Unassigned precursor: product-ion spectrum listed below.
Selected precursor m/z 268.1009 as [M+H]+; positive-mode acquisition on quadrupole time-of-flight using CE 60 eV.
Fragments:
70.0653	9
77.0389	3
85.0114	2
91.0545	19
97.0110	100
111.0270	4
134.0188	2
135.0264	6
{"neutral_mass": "267.0929", "precursor_ion": "C13H18NO3S+", "fragments": "135.0264 C8H7S+, 111.0270 C6H7S+, 97.0110 C5H5S+, 70.0653 C4H8N+", "diagnostic_ions": "70.0653 = pyrrolinium (proline/pyrrolidine immonium)", "formula": "C13H17NO3S", "rdbe": "6", "groups": "carboxylic acid; amide; pyrrolidine; thiophene", "smiles": "O=C(O)C1CCCN1C(=O)CCCc1cccs1"}
